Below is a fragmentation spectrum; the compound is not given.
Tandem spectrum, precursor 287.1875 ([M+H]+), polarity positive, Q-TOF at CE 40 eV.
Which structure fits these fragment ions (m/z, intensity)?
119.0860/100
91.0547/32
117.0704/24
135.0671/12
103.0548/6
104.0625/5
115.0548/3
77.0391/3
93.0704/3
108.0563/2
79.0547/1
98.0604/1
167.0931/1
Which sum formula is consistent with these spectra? C16H22N4O. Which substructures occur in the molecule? methoxy, tertiary amine, benzene ring, pyrrolidine. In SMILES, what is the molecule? CCc1ccccc1CN1CC(OC)CC1c1ncn[nH]1. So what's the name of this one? 5-[(2S,4R)-1-[(2-ethylphenyl)methyl]-4-methoxypyrrolidin-2-yl]-1H-1,2,4-triazole.
